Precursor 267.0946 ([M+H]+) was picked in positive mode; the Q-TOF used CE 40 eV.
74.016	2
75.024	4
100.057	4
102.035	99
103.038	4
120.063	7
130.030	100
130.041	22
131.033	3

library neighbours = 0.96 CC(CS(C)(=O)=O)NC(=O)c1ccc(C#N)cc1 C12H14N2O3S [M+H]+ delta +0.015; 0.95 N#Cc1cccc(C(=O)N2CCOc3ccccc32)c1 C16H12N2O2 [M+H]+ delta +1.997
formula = C13H12F2N2O2
fragments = 130.030 C5H5FNO2+, 120.063 C5H8F2N+, 102.035 C4H5FNO+
smiles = N#Cc1ccc(C(=O)N2CC(F)(F)CC2CO)cc1
